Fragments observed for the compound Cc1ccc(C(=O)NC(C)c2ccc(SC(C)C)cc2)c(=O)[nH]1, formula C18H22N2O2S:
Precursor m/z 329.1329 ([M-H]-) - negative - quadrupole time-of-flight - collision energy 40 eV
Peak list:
```
    107.0376;3
    108.0451;6
    134.0064;5
    135.0315;2
    136.0225;100
    150.0379;86
    151.0462;9
    271.0544;61
    286.0788;4
    329.1325;3
```
CCS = 190.5
